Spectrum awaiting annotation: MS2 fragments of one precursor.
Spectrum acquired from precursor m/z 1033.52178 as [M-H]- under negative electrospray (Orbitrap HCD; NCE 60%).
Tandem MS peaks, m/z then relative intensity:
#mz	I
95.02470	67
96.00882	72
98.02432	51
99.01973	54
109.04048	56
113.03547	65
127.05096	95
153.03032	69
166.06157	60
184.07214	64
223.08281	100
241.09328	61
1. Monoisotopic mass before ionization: 1034.5284
2. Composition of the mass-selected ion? C47H73N10O16-
3. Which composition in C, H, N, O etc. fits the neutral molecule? C47H74N10O16
4. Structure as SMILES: CC(C)CCCCCCCCCC1CC(=O)NC(CC(N)=O)C(=O)NC(Cc2ccc(O)cc2)C(=O)NC(CC(N)=O)C(=O)NC(CO)C(=O)NC(CCC(=O)O)C(=O)NC(CO)C(=O)NC(C(C)O)C(=O)N1
5. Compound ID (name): Bacillomycin Lc 2
6. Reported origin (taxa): Bacillus subtilis
